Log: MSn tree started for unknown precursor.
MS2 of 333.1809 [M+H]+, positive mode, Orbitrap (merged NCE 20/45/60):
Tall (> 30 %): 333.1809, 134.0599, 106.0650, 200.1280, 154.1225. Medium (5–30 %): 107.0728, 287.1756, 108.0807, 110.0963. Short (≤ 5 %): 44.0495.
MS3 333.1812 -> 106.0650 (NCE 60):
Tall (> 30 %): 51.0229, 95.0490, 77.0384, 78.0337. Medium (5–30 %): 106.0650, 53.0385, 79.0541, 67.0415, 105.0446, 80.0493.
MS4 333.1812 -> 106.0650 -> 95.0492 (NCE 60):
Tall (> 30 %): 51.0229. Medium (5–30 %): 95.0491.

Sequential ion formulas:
C18H25N2O4+ -(C11H17NO4)-> C7H8N+
Q: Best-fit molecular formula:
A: C18H24N2O4
Q: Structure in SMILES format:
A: Cc1ccncc1CC(=O)N1CCC(C2CCC(C(=O)O)O2)CC1
